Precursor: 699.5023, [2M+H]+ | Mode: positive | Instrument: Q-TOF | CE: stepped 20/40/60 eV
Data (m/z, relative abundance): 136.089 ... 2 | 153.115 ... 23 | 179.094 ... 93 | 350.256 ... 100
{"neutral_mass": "349.2478", "formula": "C18H31N5O2", "rdbe": "6", "smiles": "CCOC1CC(NC(=O)NCCc2nnc3n2CCC3)C1(CC)CC", "name": "3-(3-ethoxy-2,2-diethylcyclobutyl)-1-(2-{5H,6H,7H-pyrrolo[2,1-c][1,2,4]triazol-3-yl}ethyl)urea"}
